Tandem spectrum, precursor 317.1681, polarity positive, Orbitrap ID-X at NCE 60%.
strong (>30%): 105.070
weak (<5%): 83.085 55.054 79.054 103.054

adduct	[M+H]+
neutral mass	316.1609
formula	C18H24N2OS
smiles	Cc1ccccc1CSC1=NCCN1C(=O)C1CCCCC1
